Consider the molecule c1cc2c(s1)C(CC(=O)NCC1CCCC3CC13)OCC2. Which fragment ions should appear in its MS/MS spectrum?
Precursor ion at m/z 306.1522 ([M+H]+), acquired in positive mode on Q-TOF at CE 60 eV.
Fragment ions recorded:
{"peaks": {"67.055": 0.21,"77.039": 0.40,"79.054": 0.16,"81.070": 0.12,"85.011": 0.07,"91.055": 0.22,"93.070": 0.04,"97.011": 0.59,"103.055": 0.11,"104.062": 0.06,"106.041": 0.05,"107.086": 0.05,"109.011": 0.04,"109.102": 0.08,"111.027": 0.81,"121.011": 0.10,"122.018": 0.06,"135.026": 0.07,"137.043": 0.06,"139.022": 1.00}}
CCS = 171.3
